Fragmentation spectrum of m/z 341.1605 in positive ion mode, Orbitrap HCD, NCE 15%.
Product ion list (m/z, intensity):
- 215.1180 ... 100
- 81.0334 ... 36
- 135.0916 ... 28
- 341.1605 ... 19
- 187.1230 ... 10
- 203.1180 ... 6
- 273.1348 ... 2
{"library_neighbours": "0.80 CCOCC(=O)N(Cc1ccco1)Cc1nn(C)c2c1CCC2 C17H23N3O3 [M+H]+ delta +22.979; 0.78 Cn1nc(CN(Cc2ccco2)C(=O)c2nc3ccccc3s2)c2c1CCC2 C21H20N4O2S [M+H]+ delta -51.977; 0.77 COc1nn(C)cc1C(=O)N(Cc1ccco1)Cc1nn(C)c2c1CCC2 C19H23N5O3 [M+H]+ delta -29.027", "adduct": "[M+H]+", "neutral_mass": "340.1535", "candidate_formulas": "C18H20N4O3 (-0.9 ppm), C13H20F4N4O2 (+2.9 ppm), C11H25FN6OS2 (+5.0 ppm); 26 CHNOPSFCl formulas within 5 ppm", "formula": "C18H20N4O3", "smiles": "Cc1cc(C(=O)N(Cc2cc(C3CC3)n(C)n2)Cc2ccco2)no1"}
